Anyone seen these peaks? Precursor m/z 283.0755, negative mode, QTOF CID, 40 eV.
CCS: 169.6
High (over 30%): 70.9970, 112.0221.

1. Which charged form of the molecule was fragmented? [M-H]-
2. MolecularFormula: C12H16N2O4S
3. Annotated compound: 1-(2,4-dimethyl-1,3-thiazole-5-carbonyl)-3-methoxypyrrolidine-3-carboxylic acid
4. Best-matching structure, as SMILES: COC1(C(=O)O)CCN(C(=O)c2sc(C)nc2C)C1
